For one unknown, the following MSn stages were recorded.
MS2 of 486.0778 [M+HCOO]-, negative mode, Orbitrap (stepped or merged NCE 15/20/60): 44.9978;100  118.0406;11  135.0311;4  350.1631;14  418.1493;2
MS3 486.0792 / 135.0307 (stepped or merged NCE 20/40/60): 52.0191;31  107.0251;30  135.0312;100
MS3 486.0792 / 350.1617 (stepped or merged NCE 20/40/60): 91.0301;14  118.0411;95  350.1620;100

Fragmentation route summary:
C21H21BrN5O4-, minus C2HBrO2 gives C19H20N5O2-
FORMULA	C20H20BrN5O2
SMILES	c1(C(=O)N2CCn3c(Cc4cccc(Br)c4)nnc3C2)noc2c1CCCC2
